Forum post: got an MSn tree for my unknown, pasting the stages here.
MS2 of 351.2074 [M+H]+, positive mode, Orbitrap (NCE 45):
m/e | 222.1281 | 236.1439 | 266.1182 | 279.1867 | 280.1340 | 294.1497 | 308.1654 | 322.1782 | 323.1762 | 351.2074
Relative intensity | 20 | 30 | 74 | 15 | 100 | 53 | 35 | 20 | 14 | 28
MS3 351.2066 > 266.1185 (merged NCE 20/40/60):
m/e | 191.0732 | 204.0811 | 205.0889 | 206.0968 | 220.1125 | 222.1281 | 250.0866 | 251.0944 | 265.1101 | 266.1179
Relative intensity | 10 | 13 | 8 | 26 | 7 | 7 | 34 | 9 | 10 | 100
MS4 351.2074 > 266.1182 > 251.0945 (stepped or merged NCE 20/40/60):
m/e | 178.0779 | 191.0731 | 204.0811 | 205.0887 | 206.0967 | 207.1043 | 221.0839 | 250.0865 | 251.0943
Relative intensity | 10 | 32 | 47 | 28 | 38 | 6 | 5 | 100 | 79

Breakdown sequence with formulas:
C22H27N2O2+ -(C5H11N)-> C17H16NO2+ -(CH3)-> C16H13NO2+
1. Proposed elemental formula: C22H26N2O2
2. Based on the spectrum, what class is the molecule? Alkaloids and derivatives > Eburnan-type alkaloids
3. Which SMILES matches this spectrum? c1ccc2c(c1)c1c3n2C(C(=O)OCC)=CC2(CC)CCCN(CC1)C32
4. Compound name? vinpocetine
5. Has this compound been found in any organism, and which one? Catharanthus roseus
